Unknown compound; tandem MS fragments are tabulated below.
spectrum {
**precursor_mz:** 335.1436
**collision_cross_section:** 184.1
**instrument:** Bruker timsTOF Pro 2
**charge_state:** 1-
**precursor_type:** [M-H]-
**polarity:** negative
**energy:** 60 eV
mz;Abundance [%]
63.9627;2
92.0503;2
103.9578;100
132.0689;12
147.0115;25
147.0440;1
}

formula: C17H24N2O3S
groups: amide, sulfone, aniline nitrogen, benzene ring
smiles: CCCS(=O)(=O)CC(=O)N1CCN(CC2CC2)c2ccccc21
name: 1-[4-(cyclopropylmethyl)-1,2,3,4-tetrahydroquinoxalin-1-yl]-2-(propane-1-sulfonyl)ethan-1-one
